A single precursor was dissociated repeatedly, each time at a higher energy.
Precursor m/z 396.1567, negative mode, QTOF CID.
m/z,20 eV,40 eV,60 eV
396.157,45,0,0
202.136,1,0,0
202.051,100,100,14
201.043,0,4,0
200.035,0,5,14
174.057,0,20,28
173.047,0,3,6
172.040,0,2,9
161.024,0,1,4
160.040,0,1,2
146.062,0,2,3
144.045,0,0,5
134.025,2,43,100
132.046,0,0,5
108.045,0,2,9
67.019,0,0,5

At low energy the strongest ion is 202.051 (C11H8NO3-), but at high energy 134.025 (C7H4NO2-) outgrows it.
1. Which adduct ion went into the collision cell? [M-H]-
2. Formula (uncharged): C21H23N3O5
3. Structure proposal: c1c(NC(=O)c2ccco2)cccc1OCC(=O)N1CCCC1C(=O)NC1CC1
